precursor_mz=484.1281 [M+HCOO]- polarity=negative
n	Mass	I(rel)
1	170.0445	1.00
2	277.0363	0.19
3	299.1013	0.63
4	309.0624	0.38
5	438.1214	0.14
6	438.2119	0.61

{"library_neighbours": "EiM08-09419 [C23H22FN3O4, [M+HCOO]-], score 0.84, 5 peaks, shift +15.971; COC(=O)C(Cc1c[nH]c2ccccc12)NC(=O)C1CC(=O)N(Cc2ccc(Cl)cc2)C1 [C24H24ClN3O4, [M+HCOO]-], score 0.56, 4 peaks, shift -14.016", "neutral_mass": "439.1299", "formula": "C23H22ClN3O4", "fragments": "438.1214 C23H21ClN3O4-", "rdbe": "14", "instrument": "Orbitrap ID-X", "collision_energy": "NCE 20%"}
